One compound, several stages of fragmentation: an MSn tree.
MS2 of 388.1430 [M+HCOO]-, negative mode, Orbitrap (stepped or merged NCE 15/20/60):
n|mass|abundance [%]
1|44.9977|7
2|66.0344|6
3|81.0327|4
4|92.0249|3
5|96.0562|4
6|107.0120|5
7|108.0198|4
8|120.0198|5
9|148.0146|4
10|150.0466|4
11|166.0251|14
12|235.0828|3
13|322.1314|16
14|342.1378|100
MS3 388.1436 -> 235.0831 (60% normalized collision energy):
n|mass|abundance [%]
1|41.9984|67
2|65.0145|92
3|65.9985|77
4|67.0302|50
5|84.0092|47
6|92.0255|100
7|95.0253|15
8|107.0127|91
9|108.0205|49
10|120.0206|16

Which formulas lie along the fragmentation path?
C15H20F2N5O5- -(C5H9F2NO2)-> C10H11N4O3-
formula	C14H19F2N5O3
smiles	O=C(Cn1cc(NC(=O)N2CCC(F)(F)C2)cn1)N1CCOCC1
